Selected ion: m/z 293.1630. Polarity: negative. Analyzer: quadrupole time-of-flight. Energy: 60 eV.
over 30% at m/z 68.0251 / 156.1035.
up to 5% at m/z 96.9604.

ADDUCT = [M-H]-
CANDIDATE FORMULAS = C13H27ClN2O3 (-2.5 ppm), C14H22N4O3 (+3.7 ppm), C12H24F2N4S (+4.4 ppm), C12H19FN8 (-4.7 ppm), C9H20F2N8O (-8.6 ppm); 15 CHNOPSFCl formulas within 10 ppm
FORMULA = C14H22N4O3
SMILES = O=C(CCCn1cncn1)NC1CCCCCC1C(=O)O
